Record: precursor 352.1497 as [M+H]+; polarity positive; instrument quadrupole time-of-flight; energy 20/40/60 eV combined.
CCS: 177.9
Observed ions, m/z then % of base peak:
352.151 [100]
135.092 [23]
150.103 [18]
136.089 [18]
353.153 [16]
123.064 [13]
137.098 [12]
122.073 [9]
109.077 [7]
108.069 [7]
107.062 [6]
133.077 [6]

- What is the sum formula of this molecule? C17H22FN3O2S
- Structure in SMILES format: N(C)(C1CCCc2c1cnn2C)S(=O)(=O)Cc1ccc(C)c(F)c1
